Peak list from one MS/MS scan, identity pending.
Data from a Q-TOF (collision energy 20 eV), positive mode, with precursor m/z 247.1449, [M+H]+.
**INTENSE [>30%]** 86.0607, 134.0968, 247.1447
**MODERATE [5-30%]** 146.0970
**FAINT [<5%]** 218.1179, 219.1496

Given [M+H]+, one obtains M = 247.1449 - 1.0073 = 246.1376 Da.
Got 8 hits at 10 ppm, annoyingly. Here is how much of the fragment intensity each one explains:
C14H18N2O2 +3.2 ppm, 59%
C9H19ClN6 +6.7 ppm, 4%
C7H15FN8O +9.5 ppm, 52%
Top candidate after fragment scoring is C14H18N2O2 at +3.2 ppm with RDBE 7.
Working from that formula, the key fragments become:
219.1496 C13H19N2O+, loss of carbon monoxide (CO)
218.1179 C13H16NO2+, loss of CH3N
146.0970 C10H12N+, loss of C4H7NO2
134.0968 C9H12N+, loss of C5H7NO2
86.0607 C4H8NO+, loss of C10H11NO
Pretty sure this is CC1CN(C(=O)C2CNCCO2)c2ccccc21 - formula checks out as C14H18N2O2.
